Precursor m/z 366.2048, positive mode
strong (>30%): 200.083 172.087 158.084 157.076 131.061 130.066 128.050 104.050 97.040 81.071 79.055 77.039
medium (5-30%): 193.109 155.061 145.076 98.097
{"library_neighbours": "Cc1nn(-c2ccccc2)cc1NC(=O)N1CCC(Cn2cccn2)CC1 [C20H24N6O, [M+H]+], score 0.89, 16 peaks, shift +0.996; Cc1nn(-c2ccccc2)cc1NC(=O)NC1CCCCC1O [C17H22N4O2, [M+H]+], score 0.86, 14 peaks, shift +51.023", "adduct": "[M+H]+", "formula": "C19H23N7O", "smiles": "Cc1nn(-c2ccccc2)cc1NC(=O)N1CCCC(Cn2ccnn2)C1", "name": "N-(3-methyl-1-phenyl-1H-pyrazol-4-yl)-3-[(1H-1,2,3-triazol-1-yl)methyl]piperidine-1-carboxamide", "instrument": "Bruker timsTOF Pro 2", "collision_energy": "60 eV", "ccs": "190.2"}
